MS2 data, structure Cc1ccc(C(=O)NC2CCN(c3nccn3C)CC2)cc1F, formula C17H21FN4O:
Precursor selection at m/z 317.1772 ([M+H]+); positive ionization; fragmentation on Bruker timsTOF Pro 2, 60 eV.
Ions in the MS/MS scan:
strong (>30%): 109.0452 110.0717
medium (5-30%): 69.0453 83.0297 83.0609 136.0873 137.0411
weak (<5%): 81.0454 82.0532 96.0560 108.0561 134.0721
